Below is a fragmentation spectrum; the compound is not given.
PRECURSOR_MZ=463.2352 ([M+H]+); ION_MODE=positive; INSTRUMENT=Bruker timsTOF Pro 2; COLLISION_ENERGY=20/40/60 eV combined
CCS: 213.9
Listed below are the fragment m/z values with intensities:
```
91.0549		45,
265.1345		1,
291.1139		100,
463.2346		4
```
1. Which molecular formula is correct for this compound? C26H30N4O4
2. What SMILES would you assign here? C(=O)(NC1CCN(C(=O)OCC)CC1)c1cn(Cc2ccccc2)nc1-c1ccc(OC)cc1
